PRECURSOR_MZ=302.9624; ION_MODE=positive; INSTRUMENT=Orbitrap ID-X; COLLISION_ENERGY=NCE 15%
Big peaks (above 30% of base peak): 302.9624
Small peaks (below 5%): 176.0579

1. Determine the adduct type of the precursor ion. [M+H]+
2. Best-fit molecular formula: C9H7IN2O2
3. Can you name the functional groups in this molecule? ester, methoxy, pyridine, imidazole
4. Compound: Methyl 3-iodoimidazo[1,2-a]pyridine-6-carboxylate
5. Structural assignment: COC(=O)c1ccc2ncc(I)n2c1
